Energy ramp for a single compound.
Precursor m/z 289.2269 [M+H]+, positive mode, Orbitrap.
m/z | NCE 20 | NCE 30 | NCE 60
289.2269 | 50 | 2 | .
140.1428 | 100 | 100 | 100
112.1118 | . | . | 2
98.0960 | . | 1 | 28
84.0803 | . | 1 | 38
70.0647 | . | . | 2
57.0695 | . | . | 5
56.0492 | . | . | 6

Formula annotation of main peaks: 140.1428 C9H18N+; 98.0960 C6H12N+; 84.0803 C5H10N+. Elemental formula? C18H28N2O. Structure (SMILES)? C1(C(=O)Nc2c(C)cccc2C)CCCCN1CCCC. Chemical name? Levobupivacaine.
